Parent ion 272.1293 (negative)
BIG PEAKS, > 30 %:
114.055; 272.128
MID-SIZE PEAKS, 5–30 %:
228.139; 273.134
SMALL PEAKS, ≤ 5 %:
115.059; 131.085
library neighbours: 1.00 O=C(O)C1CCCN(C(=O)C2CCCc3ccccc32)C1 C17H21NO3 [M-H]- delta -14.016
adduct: [M-H]-
formula: C16H19NO3
precursor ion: C16H18NO3-
neutral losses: CO2 (carbon dioxide) to 228.139
smiles: O=C(O)C1CCN(C(=O)C2CCCc3ccccc32)C1
instrument: Bruker timsTOF Pro 2
collision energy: stepped 20/40/60 eV
ccs: 181.1
